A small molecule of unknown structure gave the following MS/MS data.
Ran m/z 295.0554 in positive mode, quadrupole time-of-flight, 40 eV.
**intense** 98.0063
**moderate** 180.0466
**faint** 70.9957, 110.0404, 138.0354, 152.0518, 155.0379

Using [M+H]+, the arithmetic 295.0554 - 1.0073 gives 294.0481 Da for M.
10 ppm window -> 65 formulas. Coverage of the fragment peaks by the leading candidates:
C13H11FN2O3S +2.3 ppm, 100%
C8H6F4N6O2 -2.4 ppm, 100%
C13H14N2O2S2 -5.3 ppm, 100%
Fragment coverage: C13H11FN2O3S equals C8H6F4N6O2. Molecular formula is C13H11FN2O3S (+2.3 ppm, RDBE 9).
Major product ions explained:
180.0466 C9H7FNO2+, loss of C4H5NOS
138.0354 C7H5FNO+, loss of C6H7NO2S
98.0063 C4H4NS+, loss of C9H8FNO3
Formula C13H11FN2O3S - structure CC(=O)Nc1ccc(F)c(C(=O)OCc2cncs2)c1.
